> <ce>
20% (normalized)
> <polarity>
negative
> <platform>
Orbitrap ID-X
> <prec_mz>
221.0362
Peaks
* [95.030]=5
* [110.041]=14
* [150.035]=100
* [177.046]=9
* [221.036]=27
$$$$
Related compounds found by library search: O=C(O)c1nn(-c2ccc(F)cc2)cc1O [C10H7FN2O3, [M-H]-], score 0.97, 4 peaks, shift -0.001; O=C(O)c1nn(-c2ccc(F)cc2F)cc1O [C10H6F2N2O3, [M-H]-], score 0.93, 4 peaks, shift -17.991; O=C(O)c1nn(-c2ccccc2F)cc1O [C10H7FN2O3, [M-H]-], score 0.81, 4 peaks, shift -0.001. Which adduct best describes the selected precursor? [M-H]-. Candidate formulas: C7H11ClF4O (+0.1 ppm), C13H6N2O2 (+2.5 ppm), C10H7FN2O3 (-2.7 ppm); 9 CHNOPSFCl formulas within 5 ppm. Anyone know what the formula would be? C10H7FN2O3. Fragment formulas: 177.046 C9H6FN2O-; 95.030 C6H4F-. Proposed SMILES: O=C(O)c1nn(-c2cccc(F)c2)cc1O.
